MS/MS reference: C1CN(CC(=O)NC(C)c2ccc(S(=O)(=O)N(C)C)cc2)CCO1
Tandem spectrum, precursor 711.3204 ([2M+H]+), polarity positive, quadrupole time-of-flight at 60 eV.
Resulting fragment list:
S (> 30 %)	100.0764	148.1128
M (5–30 %)	145.0976	212.0747
